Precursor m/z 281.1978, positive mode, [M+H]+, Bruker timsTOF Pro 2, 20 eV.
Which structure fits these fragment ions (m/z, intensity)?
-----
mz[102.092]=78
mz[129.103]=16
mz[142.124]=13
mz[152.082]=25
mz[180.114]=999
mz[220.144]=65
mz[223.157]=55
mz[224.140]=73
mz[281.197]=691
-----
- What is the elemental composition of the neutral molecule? C14H24N4O2
- Best-matching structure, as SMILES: CCn1ccnc(N2CC(C)N(CCO)C(C)C2)c1=O
